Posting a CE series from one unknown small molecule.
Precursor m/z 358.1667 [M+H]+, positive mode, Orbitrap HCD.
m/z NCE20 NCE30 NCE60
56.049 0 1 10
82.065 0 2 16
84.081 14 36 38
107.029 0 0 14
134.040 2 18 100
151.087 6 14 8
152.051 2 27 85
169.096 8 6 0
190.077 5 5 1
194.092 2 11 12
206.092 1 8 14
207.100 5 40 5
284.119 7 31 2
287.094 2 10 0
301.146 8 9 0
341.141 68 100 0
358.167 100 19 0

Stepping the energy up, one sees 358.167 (C18H21FN5O2+) lose its lead to 134.040 (C8H5FN+).
fragments: 341.141 C18H18FN4O2+; 287.094 C14H12FN4O2+; 284.119 C16H15FN3O+; 207.100 C10H13N3O2+; 206.092 C10H12N3O2+; 194.092 C9H12N3O2+; 134.040 C8H5FN+; 107.029 C7H4F+
formula: C18H20FN5O2
name: Trelagliptin
smiles: Cn1c(=O)cc(N2CCCC(N)C2)n(Cc2cc(F)ccc2C#N)c1=O
